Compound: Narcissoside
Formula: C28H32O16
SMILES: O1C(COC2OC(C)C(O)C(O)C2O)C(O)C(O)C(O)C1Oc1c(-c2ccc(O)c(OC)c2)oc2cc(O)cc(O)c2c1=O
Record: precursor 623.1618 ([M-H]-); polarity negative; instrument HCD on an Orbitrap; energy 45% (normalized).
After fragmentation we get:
243.0290 : 5
271.0238 : 10
272.0315 : 4
285.0393 : 5
299.0185 : 37
300.0263 : 39
314.0418 : 66
315.0498 : 100
